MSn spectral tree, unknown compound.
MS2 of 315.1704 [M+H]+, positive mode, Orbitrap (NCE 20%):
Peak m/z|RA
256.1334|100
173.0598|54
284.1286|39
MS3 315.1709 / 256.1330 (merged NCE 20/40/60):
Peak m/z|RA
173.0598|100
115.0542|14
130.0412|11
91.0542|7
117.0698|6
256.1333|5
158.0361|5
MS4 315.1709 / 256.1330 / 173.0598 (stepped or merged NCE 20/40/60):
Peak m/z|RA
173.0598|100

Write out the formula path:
C18H23N2O3+, minus C2H5NO gives C16H18NO2+, minus C5H9N gives C11H9O2+
1. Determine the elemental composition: C18H22N2O3
2. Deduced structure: CCc1ccc2occ(C(=O)N3CCCCC3C(=O)NC)c2c1
